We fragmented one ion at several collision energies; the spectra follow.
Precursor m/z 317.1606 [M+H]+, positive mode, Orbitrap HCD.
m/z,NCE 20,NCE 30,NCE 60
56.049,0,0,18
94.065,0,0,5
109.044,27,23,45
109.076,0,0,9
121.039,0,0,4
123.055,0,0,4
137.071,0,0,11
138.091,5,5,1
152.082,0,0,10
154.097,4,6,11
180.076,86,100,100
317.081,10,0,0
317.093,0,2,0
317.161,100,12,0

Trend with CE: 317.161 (C16H21N4O3+) dominant early, 180.076 (C8H10N3O2+) dominant late.
Fragments	180.076 C8H10N3O2+; 154.097 C7H12N3O+; 137.071 C7H9N2O+
Formula	C16H20N4O3
Smiles	COc1ccc(NC(=O)Nc2c(C)nc(OC)nc2C)c(C)c1
Name	1-(4-methoxy-2-methylphenyl)-3-(2-methoxy-4,6-dimethylpyrimidin-5-yl)urea
